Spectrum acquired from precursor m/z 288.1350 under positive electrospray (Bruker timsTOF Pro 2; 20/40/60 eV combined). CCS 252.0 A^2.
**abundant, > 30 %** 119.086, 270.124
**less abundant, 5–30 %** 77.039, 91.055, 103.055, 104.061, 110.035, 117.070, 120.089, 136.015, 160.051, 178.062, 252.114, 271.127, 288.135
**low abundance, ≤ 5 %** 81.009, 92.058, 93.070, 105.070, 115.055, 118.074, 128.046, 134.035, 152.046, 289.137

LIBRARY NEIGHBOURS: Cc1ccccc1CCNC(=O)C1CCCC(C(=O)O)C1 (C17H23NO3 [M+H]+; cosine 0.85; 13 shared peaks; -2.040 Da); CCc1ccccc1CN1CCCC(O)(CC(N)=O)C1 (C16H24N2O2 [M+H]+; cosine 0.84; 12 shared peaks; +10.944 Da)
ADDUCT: [M+H]+
CANDIDATE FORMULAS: C10H20F3N3OS (-0.7 ppm), C15H17N3O3 (+2.5 ppm), C10H18ClN7O (+5.5 ppm), C13H14FN7 (-6.1 ppm), C11H23ClFNO4 (-7.8 ppm); 27 CHNOPSFCl formulas within 10 ppm
FORMULA: C15H17N3O3
SMILES: Cc1ccccc1C(C)CC(=O)Nc1cc(C(=O)O)n[nH]1
